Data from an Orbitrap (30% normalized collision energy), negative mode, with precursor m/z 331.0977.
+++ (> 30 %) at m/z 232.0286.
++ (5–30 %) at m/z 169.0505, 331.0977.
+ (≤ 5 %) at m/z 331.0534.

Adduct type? [M-H]-
What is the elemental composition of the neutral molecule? C21H16O4
Detected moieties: ketone, benzene ring, furan
Structure, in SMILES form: Cc1cc(=O)oc2c(C)c3oc(C(=O)c4ccccc4)c(C)c3cc12
